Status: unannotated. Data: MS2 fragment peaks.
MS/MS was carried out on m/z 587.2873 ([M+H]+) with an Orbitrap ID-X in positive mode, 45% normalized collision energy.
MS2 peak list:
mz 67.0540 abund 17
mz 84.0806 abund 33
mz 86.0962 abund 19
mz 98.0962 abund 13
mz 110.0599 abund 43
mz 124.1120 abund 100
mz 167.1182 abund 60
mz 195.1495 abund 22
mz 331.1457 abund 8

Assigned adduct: [M+H]+. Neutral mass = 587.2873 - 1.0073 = 586.2800 Da.
Searched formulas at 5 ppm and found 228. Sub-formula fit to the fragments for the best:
C27H44Cl2N6O4 -0.1 ppm, 100%
C26H38N10O4S +0.3 ppm, 100%
C34H34N8O2 -0.8 ppm, 100%
C33H38N4O6 +1.5 ppm, 100%
Fragments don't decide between C33H38N4O6 and C34H34N8O2 here. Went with C33H38N4O6 (+1.5 ppm, RDBE 17).
Top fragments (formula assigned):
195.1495 C11H19N2O+, loss of C22H20N2O5
167.1182 C9H15N2O+, loss of C24H24N2O5
124.1120 C8H14N+, loss of C25H25N3O6
110.0599 C6H8NO+, loss of C27H31N3O5
86.0962 C5H12N+, loss of C28H27N3O6
84.0806 C5H10N+, loss of C28H29N3O6; tetrahydropyridinium (piperidine type)
67.0540 C5H7+, loss of C28H32N4O6
Structural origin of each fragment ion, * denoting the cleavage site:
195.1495 *C(=O)N1CCC(N2CCCCC2)CC1
110.0599 *C(=O)N1CCC(*)CC1
86.0962 *N1CCCCC1
84.0806 *N1CCCCC1
NP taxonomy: Alkaloids; Tryptophan alkaloids; Pyrroloquinoline alkaloids
What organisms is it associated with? Taiwanofungus camphoratus, Glycyrrhiza glabra
The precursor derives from irinotecan (C33H38N4O6), SMILES C1CN(C(=O)Oc2ccc3nc4c(c(CC)c3c2)Cn2c-4cc3c(c2=O)COC(=O)C3(O)CC)CCC1N1CCCCC1.
